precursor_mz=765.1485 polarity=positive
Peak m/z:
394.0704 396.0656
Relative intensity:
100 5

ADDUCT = [2M+Na]+
FORMULA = C17H16F3NO3S
INSTRUMENT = Bruker timsTOF Pro 2
COLLISION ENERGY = 20 eV
CCS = 242.2
